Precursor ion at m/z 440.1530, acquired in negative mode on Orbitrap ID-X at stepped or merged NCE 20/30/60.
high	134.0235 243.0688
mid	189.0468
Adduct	[M-H]-
Formula	C25H20FN5O2
Smiles	O=C(NCCn1ncc2c(=O)n(Cc3ccc(F)cc3)cnc21)c1cccc2ccccc12
